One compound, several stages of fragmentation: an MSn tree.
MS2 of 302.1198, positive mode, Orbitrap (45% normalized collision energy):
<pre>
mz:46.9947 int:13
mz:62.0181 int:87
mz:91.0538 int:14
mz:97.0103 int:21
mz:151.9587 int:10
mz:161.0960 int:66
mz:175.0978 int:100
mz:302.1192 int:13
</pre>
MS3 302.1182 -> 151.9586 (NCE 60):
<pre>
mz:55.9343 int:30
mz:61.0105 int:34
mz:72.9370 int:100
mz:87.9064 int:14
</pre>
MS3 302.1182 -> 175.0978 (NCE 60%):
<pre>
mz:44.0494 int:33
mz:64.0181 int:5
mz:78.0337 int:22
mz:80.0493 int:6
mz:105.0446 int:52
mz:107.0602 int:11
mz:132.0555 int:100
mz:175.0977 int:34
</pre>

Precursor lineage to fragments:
C17H20NO2S+ -(C6H7OS)-> C11H13NO+
{"adduct": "[M+H]+", "formula": "C17H19NO2S", "smiles": "COc1ccc(C2CCN(C(=O)Cc3cccs3)C2)cc1"}
